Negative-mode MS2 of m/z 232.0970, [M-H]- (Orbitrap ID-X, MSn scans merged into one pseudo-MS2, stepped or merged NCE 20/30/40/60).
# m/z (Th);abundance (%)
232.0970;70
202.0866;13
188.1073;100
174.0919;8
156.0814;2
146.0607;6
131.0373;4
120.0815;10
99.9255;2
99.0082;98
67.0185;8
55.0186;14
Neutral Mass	233.1052
Candidate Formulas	C7H16N5O2P (+0.5 ppm), C8H15F4NO2 (+1.7 ppm), C6H12FN7O2 (+2.7 ppm), C11H17F2NS (-3.0 ppm), C13H15NO3 (-3.9 ppm); 6 CHNOPSFCl formulas within 5 ppm
Formula	C13H15NO3
Smiles	CCc1ccccc1N1CC(C(=O)O)CC1=O
